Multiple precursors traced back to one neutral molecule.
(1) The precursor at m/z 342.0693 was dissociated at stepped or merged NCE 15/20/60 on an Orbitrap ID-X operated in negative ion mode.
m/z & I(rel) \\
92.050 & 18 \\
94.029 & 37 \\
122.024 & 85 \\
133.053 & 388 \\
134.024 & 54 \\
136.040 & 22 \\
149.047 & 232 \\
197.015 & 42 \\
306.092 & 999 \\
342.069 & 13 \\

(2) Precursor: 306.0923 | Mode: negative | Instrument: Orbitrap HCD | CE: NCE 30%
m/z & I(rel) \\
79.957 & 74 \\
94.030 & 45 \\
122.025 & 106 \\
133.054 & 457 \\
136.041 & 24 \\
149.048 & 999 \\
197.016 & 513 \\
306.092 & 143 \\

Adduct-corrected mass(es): 307.0999 from 342.0693 as [M+Cl]-, 307.0996 from 306.0923 as [M-H]-.
Give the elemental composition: C14H17N3O3S. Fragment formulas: from the [M-H]- precursor, 197.016 C8H7NO3S-; 133.054 C8H7NO-; 79.957 O3S-. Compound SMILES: CCc1nc(C)cn1S(=O)(=O)c1ccc(NC(C)=O)cc1.
